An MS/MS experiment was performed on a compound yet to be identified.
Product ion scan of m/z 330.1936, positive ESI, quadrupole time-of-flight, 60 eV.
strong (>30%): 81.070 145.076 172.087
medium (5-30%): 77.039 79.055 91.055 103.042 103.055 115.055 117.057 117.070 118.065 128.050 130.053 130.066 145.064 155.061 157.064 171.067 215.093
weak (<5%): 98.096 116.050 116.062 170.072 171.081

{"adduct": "[M+H]+", "formula": "C17H23N5O2", "smiles": "CC(NC(=O)NC1(CO)CCCC1)c1cccc(-n2cncn2)c1", "name": "3-[1-(hydroxymethyl)cyclopentyl]-1-{1-[3-(1H-1,2,4-triazol-1-yl)phenyl]ethyl}urea"}
